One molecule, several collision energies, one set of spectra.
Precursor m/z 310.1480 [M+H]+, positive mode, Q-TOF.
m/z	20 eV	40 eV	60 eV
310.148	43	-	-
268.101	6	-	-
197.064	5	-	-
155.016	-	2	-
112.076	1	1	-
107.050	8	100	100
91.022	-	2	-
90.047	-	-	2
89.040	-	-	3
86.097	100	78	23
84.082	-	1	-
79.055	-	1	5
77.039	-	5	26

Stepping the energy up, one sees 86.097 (C5H12N+) lose its lead to 107.050 (C7H7O+).
Major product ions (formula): 107.050 C7H7O+; 86.097 C5H12N+; 77.039 C6H5+
What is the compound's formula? C16H23NO3S
Elucidated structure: CCN(C(=O)Cc1ccc(S(=O)(=O)C(C)C)cc1)C1CC1
